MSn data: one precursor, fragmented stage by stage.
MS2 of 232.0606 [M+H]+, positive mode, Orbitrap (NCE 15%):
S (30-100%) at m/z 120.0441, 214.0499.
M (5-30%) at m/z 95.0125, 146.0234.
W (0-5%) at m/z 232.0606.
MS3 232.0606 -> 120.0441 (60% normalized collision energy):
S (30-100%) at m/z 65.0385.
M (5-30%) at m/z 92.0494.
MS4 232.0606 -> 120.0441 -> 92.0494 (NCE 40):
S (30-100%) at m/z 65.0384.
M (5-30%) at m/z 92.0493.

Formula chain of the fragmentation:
C12H10NO4+ -(C5H4O3)-> C7H6NO+ -(CO)-> C6H6N+
Formula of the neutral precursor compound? C12H9NO4. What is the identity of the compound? 2-(furan-2-amido)benzoic acid. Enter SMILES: O=C(Nc1ccccc1C(=O)O)c1ccco1.
